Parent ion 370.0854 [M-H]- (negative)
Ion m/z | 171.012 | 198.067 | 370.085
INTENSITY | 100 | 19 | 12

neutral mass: 371.0940
candidate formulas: C13H17F4N3O3S (0.0 ppm), C24H12F3N (+1.3 ppm), C13H15ClF5N5 (-2.5 ppm), C18H17N3O4S (-3.5 ppm); 63 CHNOPSFCl formulas within 5 ppm
formula: C18H17N3O4S
fragments: 198.067 C11H8N3O-; 171.012 C7H7O3S-
smiles: c1ccc(NS(=O)(=O)c2ccc(OC)cc2)c(Nc2ccc(O)cc2)n1
instrument: Orbitrap ID-X
collision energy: NCE 30
